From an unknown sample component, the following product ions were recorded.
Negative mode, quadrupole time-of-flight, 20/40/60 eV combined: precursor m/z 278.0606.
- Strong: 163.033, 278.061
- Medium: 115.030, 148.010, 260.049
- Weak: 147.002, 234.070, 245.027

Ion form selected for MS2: [M-H]-
Which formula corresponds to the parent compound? C12H13N3O3S
Putative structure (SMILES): CC(NC(=O)c1cn(C)nc1-c1cccs1)C(=O)O
